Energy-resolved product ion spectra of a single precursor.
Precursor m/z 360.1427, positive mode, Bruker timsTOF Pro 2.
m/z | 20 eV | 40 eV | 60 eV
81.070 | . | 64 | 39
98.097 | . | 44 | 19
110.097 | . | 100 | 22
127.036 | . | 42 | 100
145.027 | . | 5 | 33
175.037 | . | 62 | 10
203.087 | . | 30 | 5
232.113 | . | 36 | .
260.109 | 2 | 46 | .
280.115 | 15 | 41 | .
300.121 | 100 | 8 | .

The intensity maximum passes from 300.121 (C15H17F3NO2+) at low energy to 127.036 (C7H5F2+) at high energy.
- How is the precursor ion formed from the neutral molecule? [M+H]+
- Which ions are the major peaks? 300.121 C15H17F3NO2+; 175.037 C8H6F3O+; 145.027 C7H4F3+; 127.036 C7H5F2+; 110.097 C7H12N+; 98.097 C6H12N+; 81.070 C6H9+
- Formula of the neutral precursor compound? C17H20F3NO4
- Structure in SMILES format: COC(=O)C1(NC(=O)COc2ccccc2C(F)(F)F)CCCCC1
